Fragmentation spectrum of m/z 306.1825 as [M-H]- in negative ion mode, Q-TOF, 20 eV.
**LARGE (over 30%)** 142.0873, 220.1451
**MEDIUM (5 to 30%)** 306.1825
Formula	C16H25N3O3
Rdbe	6
Name	3-[N-cyclopropyl-3-(1,3,5-trimethyl-1H-pyrazol-4-yl)propanamido]-2-methylpropanoic acid
Smiles	c1(C)c(CCC(=O)N(CC(C)C(=O)O)C2CC2)c(C)nn1C
